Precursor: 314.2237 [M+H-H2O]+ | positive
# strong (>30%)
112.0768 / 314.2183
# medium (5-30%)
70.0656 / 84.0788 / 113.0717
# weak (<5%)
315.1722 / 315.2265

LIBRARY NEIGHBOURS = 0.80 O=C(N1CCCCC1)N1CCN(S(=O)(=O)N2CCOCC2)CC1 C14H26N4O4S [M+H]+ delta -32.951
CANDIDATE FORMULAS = C17H34NO3P (-1.9 ppm), C19H29N3O2 (+3.1 ppm), C14H30ClN7 (+5.6 ppm), C16H33N3O2S (-7.1 ppm), C24H29N (-9.1 ppm); 13 CHNOPSFCl formulas within 10 ppm
FORMULA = C19H29N3O2
SMILES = Cc1c(NC(C)C(C)C)cccc1C(=O)NCC(=O)N1CCCC1
NAME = 2-methyl-3-[(3-methylbutan-2-yl)amino]-N-[2-oxo-2-(pyrrolidin-1-yl)ethyl]benzamide
INSTRUMENT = Bruker timsTOF Pro 2
COLLISION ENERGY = 20 eV
CCS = 189.3
